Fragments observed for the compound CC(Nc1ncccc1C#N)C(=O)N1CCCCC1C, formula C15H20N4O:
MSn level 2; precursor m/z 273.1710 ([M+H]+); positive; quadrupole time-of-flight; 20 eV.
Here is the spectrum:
100.112 (388, C6H14N+), 146.072 (999, C8H8N3+), 174.067 (477, C9H8N3O+)
